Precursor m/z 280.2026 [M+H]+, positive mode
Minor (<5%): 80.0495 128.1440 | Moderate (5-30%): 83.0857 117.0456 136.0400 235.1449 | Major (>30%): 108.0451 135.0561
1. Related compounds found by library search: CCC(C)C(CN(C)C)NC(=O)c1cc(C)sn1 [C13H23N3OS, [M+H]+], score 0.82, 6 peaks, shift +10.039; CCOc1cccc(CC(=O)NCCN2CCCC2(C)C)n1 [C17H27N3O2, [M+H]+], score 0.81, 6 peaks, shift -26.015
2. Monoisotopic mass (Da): 279.1947
3. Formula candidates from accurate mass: C12H26FN3O3 (-1.8 ppm), C15H25N3O2 (+2.3 ppm), C10H26ClN7 (+5.4 ppm); 8 CHNOPSFCl formulas within 10 ppm
4. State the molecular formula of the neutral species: C15H25N3O2
5. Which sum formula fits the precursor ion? C15H26N3O2+
6. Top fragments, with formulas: 136.0400 C7H6NO2+, 135.0561 C7H7N2O+, 117.0456 C7H5N2+, 108.0451 C6H6NO+, 83.0857 C6H11+
7. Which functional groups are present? amide, tertiary amine, pyridine
8. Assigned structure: Cc1cc(O)nc(C(=O)NC(CC(C)C)CN(C)C)c1
9. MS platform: Bruker timsTOF Pro 2
10. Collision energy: 40 eV
11. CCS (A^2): 172.2
